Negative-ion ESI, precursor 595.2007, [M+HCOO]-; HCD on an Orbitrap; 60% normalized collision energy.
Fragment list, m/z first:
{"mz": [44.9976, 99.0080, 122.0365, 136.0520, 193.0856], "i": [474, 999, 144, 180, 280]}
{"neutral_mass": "550.2050", "precursor_ion": "C28H35O14-", "fragments": "193.0856 C11H13O3-, 99.0080 C4H3O3-, 44.9976 CHO2-", "formula": "C27H34O12", "class": "Lignans, neolignans and related compounds / Lignan glycosides", "np_class": "Shikimates and Phenylpropanoids; Lignans; Dibenzylbutyrolactone lignans", "groups": "lactone, alcohol, methoxy, glycoside, benzene ring", "name": "Tracheloside", "smiles": "COc1ccc(CC2COC(=O)C2(O)Cc2ccc(OC3OC(CO)C(O)C(O)C3O)c(OC)c2)cc1OC", "main_family": "Asteraceae"}
